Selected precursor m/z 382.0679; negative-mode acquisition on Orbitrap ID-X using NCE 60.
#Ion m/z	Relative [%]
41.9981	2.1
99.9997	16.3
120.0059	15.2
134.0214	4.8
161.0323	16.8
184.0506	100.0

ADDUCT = [M+Cl]-
FORMULA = C16H12F3N5O
SMILES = Cc1nc(C(=O)Nc2cccc(-c3ccn[nH]3)c2)cc(C(F)(F)F)n1
